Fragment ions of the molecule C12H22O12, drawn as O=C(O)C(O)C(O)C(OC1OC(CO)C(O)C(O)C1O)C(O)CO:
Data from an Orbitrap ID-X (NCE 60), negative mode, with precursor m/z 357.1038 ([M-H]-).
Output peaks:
{"mz": [59.0134,75.0083,71.0134,85.0291,57.0341,89.0240,101.0240,73.0290,55.0185,99.0084,83.0135,44.9977,87.0082,129.0187,113.0241,111.0085], "height": [100,72,34,17,14,13,7,6,6,6,5,4,4,3,3,3]}
